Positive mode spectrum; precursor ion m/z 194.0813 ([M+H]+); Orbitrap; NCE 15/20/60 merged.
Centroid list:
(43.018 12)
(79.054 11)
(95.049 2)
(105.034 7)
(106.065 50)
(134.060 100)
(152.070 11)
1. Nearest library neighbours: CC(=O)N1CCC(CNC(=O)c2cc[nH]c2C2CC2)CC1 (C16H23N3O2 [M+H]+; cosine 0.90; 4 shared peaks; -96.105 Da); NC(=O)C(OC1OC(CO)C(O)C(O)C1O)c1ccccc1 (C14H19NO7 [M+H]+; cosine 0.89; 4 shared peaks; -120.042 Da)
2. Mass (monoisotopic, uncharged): 193.0739
3. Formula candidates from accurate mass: C10H11NO3 (+0.7 ppm), C8H13F2NS (+1.8 ppm)
4. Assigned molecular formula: C10H11NO3
5. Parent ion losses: C2H2O (ketene) to 152.070; C2H4O2 (acetic acid) to 134.060
6. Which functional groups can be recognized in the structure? carboxylic acid; amide; benzene ring
7. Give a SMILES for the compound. CC(=O)Nc1ccccc1CC(=O)O
8. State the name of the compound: 2-(2-acetamidophenyl)acetic acid
